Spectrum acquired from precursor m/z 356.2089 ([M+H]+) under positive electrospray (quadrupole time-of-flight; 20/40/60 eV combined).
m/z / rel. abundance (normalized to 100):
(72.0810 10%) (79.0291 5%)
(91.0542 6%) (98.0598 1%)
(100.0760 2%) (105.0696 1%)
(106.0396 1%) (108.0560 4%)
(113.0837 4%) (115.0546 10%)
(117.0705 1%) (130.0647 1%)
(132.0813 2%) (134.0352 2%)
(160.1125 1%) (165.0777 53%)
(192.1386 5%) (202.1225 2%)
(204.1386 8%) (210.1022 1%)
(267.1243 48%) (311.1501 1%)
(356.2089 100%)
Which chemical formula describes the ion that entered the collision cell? C19H26N5O2+. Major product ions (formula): 267.1243 C15H15N4O+; 204.1386 C13H18NO+; 192.1386 C12H18NO+; 165.0777 C7H9N4O+; 115.0546 C9H7+; 91.0542 C7H7+; 79.0291 C4H3N2+; 72.0810 C4H10N+. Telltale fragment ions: 100.0760 = methylene-morpholinium; 91.0542 = benzyl/tropylium. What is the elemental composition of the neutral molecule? C19H25N5O2. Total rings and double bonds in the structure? 10. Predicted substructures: amide, tertiary amine, aniline nitrogen, benzene ring, morpholine. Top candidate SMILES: C1COC(CNc2ccc(C(=O)NC)nn2)C(c2ccccc2)N1CC.
